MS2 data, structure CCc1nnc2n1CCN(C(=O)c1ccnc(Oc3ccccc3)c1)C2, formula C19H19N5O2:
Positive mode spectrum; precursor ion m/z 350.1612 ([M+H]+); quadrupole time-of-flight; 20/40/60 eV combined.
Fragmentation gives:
[77.0386, 9][C6H5+] [104.0494, 4] [110.0714, 3][C5H8N3+] [115.0546, 51] [142.0656, 44][C10H8N+] [143.0496, 3] [151.0983, 3][C7H11N4+] [170.0608, 12][C11H8NO+] [198.0559, 34][C12H8NO2+] [241.0984, 3][C14H13N2O2+] [350.1616, 100][C19H20N5O2+]
